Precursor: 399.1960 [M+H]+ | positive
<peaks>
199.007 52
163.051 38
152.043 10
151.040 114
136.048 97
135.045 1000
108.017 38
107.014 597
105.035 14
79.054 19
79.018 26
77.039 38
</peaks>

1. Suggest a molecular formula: C19H30N2O5S
2. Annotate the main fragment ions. 199.007 C8H7O4S+, 135.045 C8H7O2+, 107.014 C6H3O2+, 77.039 C6H5+
3. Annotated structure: CC(C)CN(CC(C)C)C(=O)CN(C)S(=O)(=O)c1ccc2c(c1)OCCO2
4. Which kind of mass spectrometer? Bruker timsTOF Pro 2
5. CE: 60 eV
6. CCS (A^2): 197.3
